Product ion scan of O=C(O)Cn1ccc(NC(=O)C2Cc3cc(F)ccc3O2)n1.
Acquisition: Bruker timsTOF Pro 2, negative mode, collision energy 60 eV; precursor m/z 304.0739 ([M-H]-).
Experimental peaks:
    [81.0320,12%]
    [89.0385,7%] <C7H5->
    [94.0400,2%] <C4H4N3->
    [111.0246,12%] <C6H4FO->
    [115.0183,6%] <C8H3O->
    [117.0340,7%] <C8H5O->
    [135.0251,24%] <C8H4FO->
    [137.0404,100%] <C8H6FO->
    [143.0135,3%] <C9H3O2->
    [162.0353,6%]
CCS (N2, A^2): 190.2
